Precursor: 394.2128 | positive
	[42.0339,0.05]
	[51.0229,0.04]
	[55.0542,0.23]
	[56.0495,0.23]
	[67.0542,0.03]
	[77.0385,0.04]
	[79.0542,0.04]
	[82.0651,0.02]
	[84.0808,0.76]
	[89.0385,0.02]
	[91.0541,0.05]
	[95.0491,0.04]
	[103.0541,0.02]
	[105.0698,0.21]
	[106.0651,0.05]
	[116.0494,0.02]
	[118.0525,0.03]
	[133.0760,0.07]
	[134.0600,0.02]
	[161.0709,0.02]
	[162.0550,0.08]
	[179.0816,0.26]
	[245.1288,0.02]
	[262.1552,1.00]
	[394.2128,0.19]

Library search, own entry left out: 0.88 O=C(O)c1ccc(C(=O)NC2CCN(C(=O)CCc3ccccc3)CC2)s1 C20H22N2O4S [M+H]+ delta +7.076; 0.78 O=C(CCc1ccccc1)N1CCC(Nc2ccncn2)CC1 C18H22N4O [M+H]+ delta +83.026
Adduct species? [M+H]+
Formula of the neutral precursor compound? C23H27N3O3
Annotated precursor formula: C23H28N3O3+
Can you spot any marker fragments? 91.0541 = benzyl/tropylium, 84.0808 = tetrahydropyridinium (piperidine type)
Which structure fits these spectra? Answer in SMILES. O=C(NC1CCN(C(=O)CCc2ccccc2)CC1)c1cc(C2CC2)[nH]c(=O)c1
MS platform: Orbitrap ID-X, MSn scans merged into one pseudo-MS2
Which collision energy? NCE 20/30/40/60 merged
